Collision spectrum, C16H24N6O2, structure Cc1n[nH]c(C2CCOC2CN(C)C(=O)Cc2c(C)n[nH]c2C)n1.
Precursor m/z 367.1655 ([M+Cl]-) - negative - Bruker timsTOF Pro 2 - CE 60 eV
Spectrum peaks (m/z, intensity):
BIG PEAKS [above 30% of base peak]:
122.0721 [C6H8N3-] / 195.1250 [C9H15N4O-]
MID-SIZE PEAKS [5-30%]:
108.0569 [C5H6N3-] / 109.0648 / 121.0643 / 134.0724 [C7H8N3-] / 135.0800 / 136.0525 [C6H6N3O-] / 165.1143 [C8H13N4-] / 177.1143 [C9H13N4-]
SMALL PEAKS [below 5%]:
138.0679 [C6H8N3O-] / 149.0824 [C7H9N4-]
Collision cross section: 180.7
